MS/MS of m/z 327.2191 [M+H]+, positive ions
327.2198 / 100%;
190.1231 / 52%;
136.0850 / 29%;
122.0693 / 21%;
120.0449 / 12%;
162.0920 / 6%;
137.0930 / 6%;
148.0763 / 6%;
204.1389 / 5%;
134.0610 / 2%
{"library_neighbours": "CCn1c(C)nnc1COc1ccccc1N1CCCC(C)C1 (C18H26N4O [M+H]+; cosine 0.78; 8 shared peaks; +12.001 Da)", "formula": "C19H26N4O", "fragments": "137.0930 C7H11N3+, 136.0850 C7H10N3+, 122.0693 C6H8N3+", "smiles": "Cc1nnc(COc2ccccc2N2CCCC(C)C2)n1C1CC1", "instrument": "Bruker timsTOF Pro 2", "collision_energy": "20/40/60 eV combined"}
